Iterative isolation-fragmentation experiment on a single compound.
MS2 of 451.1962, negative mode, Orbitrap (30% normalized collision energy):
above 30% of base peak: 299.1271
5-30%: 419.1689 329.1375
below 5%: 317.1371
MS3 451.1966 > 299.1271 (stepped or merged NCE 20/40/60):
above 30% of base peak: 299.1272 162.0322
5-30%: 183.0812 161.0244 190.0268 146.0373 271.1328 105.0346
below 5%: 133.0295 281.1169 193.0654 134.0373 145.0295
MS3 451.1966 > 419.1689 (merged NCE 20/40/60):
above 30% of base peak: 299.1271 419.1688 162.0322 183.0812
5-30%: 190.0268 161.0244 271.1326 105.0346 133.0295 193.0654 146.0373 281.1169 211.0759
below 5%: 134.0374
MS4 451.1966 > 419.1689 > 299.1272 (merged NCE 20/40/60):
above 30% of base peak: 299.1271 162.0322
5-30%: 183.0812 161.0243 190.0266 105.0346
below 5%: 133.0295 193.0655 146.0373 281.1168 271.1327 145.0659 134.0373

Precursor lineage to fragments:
C23H31O9- -(C5H12O5)-> C18H19O4-
C23H31O9- -(CH4O)-> C22H27O8- -(C4H8O4)-> C18H19O4-
Ionization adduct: [M-H]-. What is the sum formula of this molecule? C23H32O9. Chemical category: Carbohydrates and carbohydrate conjugates. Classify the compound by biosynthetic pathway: Polyketides / Aromatic polyketides / Depsides. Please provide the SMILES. COC(=O)c1c(CCC=CC=CCCC)cc(O)c(C2OC(CO)C(O)C(O)C2O)c1O. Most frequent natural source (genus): Aspergillus.
